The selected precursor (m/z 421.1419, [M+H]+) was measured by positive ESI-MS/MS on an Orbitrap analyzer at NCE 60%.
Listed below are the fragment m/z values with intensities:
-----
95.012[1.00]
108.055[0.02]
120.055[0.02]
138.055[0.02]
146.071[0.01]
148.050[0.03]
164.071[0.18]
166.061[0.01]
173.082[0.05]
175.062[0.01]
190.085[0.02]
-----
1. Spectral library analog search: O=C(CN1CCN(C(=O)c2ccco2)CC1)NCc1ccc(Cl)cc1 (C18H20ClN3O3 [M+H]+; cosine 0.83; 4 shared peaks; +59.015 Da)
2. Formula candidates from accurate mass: C21H17FN6O3 (0.0 ppm), C17H21F4N4O2P (+1.9 ppm), C16H26ClFN6S2 (+3.2 ppm); 103 CHNOPSFCl formulas within 5 ppm
3. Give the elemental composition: C21H17FN6O3
4. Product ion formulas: 173.082 C9H9N4+; 164.071 C9H10NO2+; 95.012 C5H3O2+
5. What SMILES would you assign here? O=C(c1ccco1)N1CCN(c2ncncc2-c2nc(-c3ccccc3F)no2)CC1
